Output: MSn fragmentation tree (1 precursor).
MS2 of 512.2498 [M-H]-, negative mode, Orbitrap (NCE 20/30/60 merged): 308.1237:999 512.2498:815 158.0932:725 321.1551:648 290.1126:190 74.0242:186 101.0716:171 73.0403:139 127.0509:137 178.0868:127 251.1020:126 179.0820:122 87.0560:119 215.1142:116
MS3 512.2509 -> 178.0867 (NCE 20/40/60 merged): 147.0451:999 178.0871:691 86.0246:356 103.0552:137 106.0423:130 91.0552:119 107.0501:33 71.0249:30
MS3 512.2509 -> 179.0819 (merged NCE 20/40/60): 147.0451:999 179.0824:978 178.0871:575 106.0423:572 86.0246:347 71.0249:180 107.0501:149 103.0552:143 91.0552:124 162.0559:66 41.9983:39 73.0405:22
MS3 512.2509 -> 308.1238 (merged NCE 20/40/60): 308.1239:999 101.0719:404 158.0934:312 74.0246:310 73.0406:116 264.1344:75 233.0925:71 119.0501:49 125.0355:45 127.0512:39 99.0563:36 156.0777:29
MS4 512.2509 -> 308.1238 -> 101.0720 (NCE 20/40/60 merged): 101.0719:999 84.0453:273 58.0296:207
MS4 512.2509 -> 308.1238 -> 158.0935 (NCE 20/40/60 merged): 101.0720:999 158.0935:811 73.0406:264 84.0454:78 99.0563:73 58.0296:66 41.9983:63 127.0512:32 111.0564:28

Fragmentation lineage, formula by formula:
C26H34N5O6- -(C16H22N4O4)-> C10H12NO2-
C26H34N5O6- -(C17H23N3O4)-> C9H11N2O2-
- What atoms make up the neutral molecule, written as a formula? C26H35N5O6
- Can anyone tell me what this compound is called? DAMGO
- Structure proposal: C(CO)NC(=O)C(Cc1ccccc1)N(C)C(=O)CNC(=O)C(C)NC(=O)C(N)Cc1ccc(O)cc1
